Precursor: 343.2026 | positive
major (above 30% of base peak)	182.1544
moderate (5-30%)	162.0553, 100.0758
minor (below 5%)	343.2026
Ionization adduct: [M+H]+
Neutral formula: C20H26N2O3
Label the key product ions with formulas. 182.1544 C11H20NO+, 162.0553 C9H8NO2+, 100.0758 C5H10NO+
How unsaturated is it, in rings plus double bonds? 9
What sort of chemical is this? Quinolones and derivatives
Functional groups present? amide, benzene ring, pyridine
Proposed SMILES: CN(C(=O)CCCOc1ccc2[nH]c(=O)ccc2c1)C1CCCCC1
Assigned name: cilostamide
Instrument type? Orbitrap ID-X
Energy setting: NCE 20
